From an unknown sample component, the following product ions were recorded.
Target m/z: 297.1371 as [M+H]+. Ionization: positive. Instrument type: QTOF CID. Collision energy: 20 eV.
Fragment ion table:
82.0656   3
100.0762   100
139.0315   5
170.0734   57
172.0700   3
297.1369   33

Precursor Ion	C15H22ClN2O2+
Fragments	170.0734 C9H13ClN+; 139.0315 C8H8Cl+; 100.0762 C5H10NO+
Formula	C15H21ClN2O2
Name	(2R,3S)-N-[2-(4-chlorophenyl)ethyl]-N,2-dimethylmorpholine-3-carboxamide
Smiles	CC1OCCNC1C(=O)N(C)CCc1ccc(Cl)cc1
